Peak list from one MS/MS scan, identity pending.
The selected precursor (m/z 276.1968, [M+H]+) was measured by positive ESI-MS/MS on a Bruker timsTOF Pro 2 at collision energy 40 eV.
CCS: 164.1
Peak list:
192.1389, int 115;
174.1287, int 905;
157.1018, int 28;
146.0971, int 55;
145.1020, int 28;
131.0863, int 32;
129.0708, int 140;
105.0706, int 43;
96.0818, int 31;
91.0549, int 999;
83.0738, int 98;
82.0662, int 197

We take [M+H]+, so the intact neutral weighs 276.1968 - 1.0073 = 275.1895 Da.
At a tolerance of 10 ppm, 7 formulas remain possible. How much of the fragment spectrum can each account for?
C10H25N7S +1.1 ppm, 12%
C17H25NO2 +3.6 ppm, 100%
C12H26ClN5 +6.7 ppm, 12%
C10H22FN7O +9.2 ppm, 52%
C12H23F2N5 -9.6 ppm, 12%
The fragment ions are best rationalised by C17H25NO2 (delta +3.6 ppm, RDBE 6).
Annotated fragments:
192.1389 C12H18NO+, loss of C5H8O
174.1287 C12H16N+, loss of C5H10O2
146.0971 C10H12N+, loss of C7H14O2
131.0863 C10H11+, loss of C7H15NO2
129.0708 C10H9+, loss of C7H17NO2
105.0706 C8H9+, loss of C9H17NO2
91.0549 C7H7+, loss of C10H19NO2
83.0738 C5H9N+, loss of C12H17O2
82.0662 C5H8N+, loss of C12H18O2
This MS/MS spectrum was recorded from CCC(C)C(=O)N1CCCC(CO)(c2ccccc2)C1, which has the formula C17H25NO2.
